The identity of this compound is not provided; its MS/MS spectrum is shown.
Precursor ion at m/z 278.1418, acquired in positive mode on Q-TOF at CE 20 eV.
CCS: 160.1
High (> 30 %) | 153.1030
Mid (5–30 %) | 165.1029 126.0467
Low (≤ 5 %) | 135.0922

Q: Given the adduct [M+H]+, what is the neutral mass? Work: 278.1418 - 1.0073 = 277.1345 Da.
Accurate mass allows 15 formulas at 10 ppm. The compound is C13H16FN5O (+2.3 ppm, 8 rings plus double bonds).
With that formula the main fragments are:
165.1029 C9H13N2O+, loss of C4H4FN3
153.1030 C8H13N2O+, loss of C5H4FN3
126.0467 C5H5FN3+, loss of C8H12N2O
The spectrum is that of rac-5-fluoro-N-{[(2R,3S)-2-(1-methyl-1H-pyrazol-4-yl)oxolan-3-yl]methyl}pyrimidin-2-amine, C13H16FN5O, SMILES Cn1cc(C2OCCC2CNc2ncc(F)cn2)cn1.
